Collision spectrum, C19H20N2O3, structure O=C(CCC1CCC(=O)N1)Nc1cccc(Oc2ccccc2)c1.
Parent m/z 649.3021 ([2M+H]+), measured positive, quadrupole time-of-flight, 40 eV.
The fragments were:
big peaks, above 30% of base peak: 140.0711, 186.0921. mid-size peaks, 5-30%: 307.1450, 325.1554.
Collision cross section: 244.4
